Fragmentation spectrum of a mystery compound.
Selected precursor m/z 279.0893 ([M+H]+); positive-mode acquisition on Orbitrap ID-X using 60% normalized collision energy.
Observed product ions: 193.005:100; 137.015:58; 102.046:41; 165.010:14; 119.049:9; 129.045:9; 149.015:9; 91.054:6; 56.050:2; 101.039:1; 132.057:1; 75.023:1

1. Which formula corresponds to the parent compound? C14H15ClN2O2
2. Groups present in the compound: amide, secondary amine, benzene ring, piperazine, furan, aryl chloride
3. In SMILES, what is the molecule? C1CN(C(=O)c2oc3c(Cl)cccc3c2C)CCN1
